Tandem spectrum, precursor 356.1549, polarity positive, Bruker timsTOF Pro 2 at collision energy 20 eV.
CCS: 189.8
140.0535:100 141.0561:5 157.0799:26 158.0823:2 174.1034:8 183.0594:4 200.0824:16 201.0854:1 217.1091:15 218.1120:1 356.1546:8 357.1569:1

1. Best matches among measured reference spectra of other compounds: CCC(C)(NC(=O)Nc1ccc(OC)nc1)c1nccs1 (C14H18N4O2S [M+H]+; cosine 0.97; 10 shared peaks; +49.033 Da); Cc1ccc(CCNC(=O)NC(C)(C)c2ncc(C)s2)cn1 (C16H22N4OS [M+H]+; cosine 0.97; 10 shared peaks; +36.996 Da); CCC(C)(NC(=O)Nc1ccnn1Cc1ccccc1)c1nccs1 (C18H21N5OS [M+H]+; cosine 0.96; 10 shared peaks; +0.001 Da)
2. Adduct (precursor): [M+H]+
3. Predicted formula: C18H21N5OS
4. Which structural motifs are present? urea, benzene ring, pyrazole, thiazole
5. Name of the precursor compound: 3-[1-(2-ethyl-1,3-thiazol-4-yl)ethyl]-1-(5-methyl-1-phenyl-1H-pyrazol-4-yl)urea
6. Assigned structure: CCc1nc(C(C)NC(=O)Nc2cnn(-c3ccccc3)c2C)cs1
